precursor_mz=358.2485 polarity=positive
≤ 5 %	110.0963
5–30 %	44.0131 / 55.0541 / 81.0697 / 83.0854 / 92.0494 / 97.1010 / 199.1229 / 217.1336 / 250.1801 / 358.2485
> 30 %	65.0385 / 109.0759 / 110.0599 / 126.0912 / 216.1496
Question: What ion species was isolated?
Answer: [M+H]+
Question: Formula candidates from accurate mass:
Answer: C21H31N3O2 (-1.1 ppm), C12H33FN7O2P (-1.4 ppm), C14H31N9S (-3.0 ppm); 11 CHNOPSFCl formulas within 5 ppm
Question: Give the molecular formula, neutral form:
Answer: C21H31N3O2
Question: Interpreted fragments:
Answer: 216.1496 C13H18N3+, 126.0912 C7H12NO+, 109.0759 C6H9N2+
Question: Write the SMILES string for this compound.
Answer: O=C(CC1CCCCC1)NC1CCC(C(=O)NCc2ccccn2)CC1
Question: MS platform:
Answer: Orbitrap ID-X, MSn scans merged into one pseudo-MS2
Question: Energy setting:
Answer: NCE 20/30/40/60 merged
